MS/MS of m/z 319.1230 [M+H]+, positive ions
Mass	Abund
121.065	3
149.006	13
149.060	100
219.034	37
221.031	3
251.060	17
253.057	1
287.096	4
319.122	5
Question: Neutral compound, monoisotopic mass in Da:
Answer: 318.1150
Question: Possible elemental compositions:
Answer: C15H18N4O2S (+2.1 ppm), C10H13F3N8O (-2.3 ppm), C8H21ClFN6O2P (+6.6 ppm); 59 CHNOPSFCl formulas within 10 ppm
Question: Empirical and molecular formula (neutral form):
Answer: C15H18N4O2S
Question: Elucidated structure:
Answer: C(Sc1nnnn1C1CCCC1)c1ccc(C(=O)OC)cc1
Question: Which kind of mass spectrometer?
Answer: Bruker timsTOF Pro 2
Question: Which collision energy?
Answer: 20 eV
Question: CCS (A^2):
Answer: 176.2
